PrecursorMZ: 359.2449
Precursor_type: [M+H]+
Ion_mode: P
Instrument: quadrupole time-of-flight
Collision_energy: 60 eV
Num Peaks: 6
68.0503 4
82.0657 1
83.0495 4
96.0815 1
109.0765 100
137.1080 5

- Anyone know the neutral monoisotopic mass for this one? 358.2369
- Which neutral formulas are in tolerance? C15H33F3N4S (-0.5 ppm), C20H30N4O2 (+2.1 ppm), C25H30N2 (-9.1 ppm); 24 CHNOPSFCl formulas within 10 ppm
- Molecular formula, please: C20H30N4O2
- Which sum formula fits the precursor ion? C20H31N4O2+
- Which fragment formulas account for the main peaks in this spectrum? 137.1080 C8H13N2+; 109.0765 C6H9N2+; 83.0495 C5H7O+; 68.0503 C4H6N+
- Resolved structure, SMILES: C12CCC(CN(C(=O)C3(C)CC3)C1)N2C(=O)C(C)Cc1c(C)n[nH]c1C
